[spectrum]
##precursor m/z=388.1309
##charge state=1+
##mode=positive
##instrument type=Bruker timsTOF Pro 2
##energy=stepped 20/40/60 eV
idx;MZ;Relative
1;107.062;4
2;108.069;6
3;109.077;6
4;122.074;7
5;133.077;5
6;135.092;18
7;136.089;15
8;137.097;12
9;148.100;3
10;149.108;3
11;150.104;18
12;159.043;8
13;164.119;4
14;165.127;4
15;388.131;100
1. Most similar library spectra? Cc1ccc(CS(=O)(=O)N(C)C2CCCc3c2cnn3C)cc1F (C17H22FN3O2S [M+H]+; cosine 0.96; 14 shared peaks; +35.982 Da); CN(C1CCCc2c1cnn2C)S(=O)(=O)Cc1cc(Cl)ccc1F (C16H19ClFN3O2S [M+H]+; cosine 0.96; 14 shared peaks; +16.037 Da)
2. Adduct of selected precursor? [M+H]+
3. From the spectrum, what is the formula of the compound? C17H20F3N3O2S
4. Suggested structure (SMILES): Cn1ncc2c1CCCC2N(C)S(=O)(=O)Cc1ccccc1C(F)(F)F
